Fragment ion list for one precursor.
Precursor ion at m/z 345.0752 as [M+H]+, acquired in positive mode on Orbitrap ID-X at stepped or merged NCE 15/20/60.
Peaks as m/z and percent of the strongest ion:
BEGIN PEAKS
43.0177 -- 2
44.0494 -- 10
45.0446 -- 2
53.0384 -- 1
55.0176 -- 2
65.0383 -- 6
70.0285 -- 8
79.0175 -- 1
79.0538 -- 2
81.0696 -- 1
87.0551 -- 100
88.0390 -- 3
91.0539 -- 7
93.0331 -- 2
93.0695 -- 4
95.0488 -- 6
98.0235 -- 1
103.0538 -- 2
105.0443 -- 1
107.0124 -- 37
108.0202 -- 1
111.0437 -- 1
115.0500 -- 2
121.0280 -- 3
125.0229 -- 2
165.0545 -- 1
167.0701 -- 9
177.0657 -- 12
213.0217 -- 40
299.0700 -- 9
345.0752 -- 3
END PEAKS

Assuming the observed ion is [M+H]+, M is 345.0752 - 1.0073 = 344.0679 Da.
Mass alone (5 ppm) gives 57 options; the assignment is C13H16N2O7S, error +0.3 ppm, RDBE 7.
Product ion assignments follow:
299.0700 C12H15N2O5S+, loss of formic acid (or H2O + CO) (CH2O2)
213.0217 C9H9O4S+, loss of C4H8N2O3
107.0124 C6H3O2+, loss of C7H14N2O5S
91.0539 C7H7+, loss of C6H10N2O7S
87.0551 C3H7N2O+, loss of C10H10O6S
70.0285 C3H4NO+, loss of C10H13NO6S
44.0494 C2H6N+, loss of C11H11NO7S
Portions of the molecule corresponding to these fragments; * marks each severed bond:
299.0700 *C(CC(N)=O)NS(=O)(=O)c1ccc2c(c1)OCCCO2
213.0217 *S(=O)(=O)c1ccc2c(c1)OCCCO2
87.0551 *NC(*)CC(N)=O
70.0285 *C(*)CC(N)=O
Compound: (2S)-3-carbamoyl-2-(3,4-dihydro-2H-1,5-benzodioxepine-7-sulfonamido)propanoic acid. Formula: C13H16N2O7S. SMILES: NC(=O)CC(NS(=O)(=O)c1ccc2c(c1)OCCCO2)C(=O)O.
